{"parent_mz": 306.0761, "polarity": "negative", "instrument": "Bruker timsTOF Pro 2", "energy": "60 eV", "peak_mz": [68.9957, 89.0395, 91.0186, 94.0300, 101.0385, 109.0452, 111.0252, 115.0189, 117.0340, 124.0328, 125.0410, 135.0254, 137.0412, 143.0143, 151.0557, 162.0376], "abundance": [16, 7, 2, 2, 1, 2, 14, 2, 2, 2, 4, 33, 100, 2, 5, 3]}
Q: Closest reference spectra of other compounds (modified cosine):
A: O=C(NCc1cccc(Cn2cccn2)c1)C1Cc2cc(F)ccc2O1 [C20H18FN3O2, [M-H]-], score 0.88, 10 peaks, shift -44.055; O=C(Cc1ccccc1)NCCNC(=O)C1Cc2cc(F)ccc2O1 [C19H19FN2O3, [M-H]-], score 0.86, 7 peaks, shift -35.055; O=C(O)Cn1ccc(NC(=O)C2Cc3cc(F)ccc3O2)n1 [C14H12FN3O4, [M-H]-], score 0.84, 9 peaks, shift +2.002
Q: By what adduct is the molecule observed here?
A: [M-H]-
Q: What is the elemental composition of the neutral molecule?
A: C13H13F4NO3
Q: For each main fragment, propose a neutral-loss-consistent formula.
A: 137.0412 C8H6FO-; 135.0254 C8H4FO-; 125.0410 C7H6FO-; 111.0252 C6H4FO-; 89.0395 C7H5-; 68.9957 CF3-
Q: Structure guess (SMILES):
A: C(F)(F)(F)C(C)(O)CNC(=O)C1Cc2cc(F)ccc2O1
